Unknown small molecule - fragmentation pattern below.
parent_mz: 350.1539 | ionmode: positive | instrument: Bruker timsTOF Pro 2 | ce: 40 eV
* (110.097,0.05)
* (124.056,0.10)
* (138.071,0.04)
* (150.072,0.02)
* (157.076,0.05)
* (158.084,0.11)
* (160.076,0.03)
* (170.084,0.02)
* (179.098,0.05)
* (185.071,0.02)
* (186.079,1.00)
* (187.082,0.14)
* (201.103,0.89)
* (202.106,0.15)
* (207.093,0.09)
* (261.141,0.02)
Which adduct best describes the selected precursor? [M+H]+
Which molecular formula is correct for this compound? C17H23N3O3S
Structural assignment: C=CCCCS(=O)(=O)NC(c1cccc(OC)c1)c1nccn1C
